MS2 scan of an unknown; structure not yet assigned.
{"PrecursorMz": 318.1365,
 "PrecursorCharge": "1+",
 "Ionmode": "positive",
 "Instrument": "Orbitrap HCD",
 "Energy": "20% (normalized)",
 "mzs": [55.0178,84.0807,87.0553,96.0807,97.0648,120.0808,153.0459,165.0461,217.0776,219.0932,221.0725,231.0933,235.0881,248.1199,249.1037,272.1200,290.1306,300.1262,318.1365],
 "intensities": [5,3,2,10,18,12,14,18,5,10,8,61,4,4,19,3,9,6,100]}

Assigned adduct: [M+H]+. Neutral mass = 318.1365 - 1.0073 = 317.1292 Da.
Mass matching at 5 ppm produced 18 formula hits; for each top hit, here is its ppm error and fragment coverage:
C7H18ClF2N9O +0.4 ppm, 89%
C15H16FN5O2 +1.3 ppm, 100%
C14H23NO5S -1.5 ppm, 89%
C8H24N5O4PS +1.8 ppm, 77%
C12H17F2N5O3 -2.3 ppm, 77%
Formula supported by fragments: C15H16FN5O2, +1.3 ppm, RDBE 10.
Assigned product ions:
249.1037 C13H14FN2O2+, loss of C2H3N3
231.0933 C13H12FN2O+, loss of C2H5N3O
165.0461 C8H6FN2O+, loss of C7H11N3O
153.0459 C7H6FN2O+, loss of C8H11N3O
97.0648 C6H9O+, loss of C9H8FN5O
Cleaved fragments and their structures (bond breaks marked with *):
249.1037 *CC1(O)CCN(c2nc3c(F)cccc3o2)CC1
231.0933 *CC1(*)CCN(c2nc3c(F)cccc3o2)CC1
153.0459 *N(*)c1nc2c(F)cccc2o1
The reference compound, n1ccn(CC2(O)CCN(c3nc4c(F)cccc4o3)CC2)n1, has the formula C15H16FN5O2.
